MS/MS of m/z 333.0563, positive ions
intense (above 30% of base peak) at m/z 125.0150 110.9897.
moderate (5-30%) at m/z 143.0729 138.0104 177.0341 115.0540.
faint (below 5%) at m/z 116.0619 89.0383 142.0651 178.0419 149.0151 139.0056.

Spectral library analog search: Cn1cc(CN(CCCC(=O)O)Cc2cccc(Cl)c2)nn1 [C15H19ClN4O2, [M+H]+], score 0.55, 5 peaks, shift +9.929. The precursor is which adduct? [M+H]+. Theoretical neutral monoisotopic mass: 332.0499. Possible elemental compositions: C8H10ClFN10S (+2.1 ppm), C8H12F3N4O5P (-2.2 ppm), C15H13ClN4OS (-2.5 ppm); 50 CHNOPSFCl formulas within 5 ppm. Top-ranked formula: C15H13ClN4OS. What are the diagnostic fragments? 125.0150 = chlorobenzyl. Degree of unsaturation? 11. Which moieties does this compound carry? amide, benzene ring, thiophene, aryl chloride. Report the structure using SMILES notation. O=C(NCc1cn(Cc2ccccc2Cl)nn1)c1cccs1. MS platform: Orbitrap ID-X. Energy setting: NCE 60.
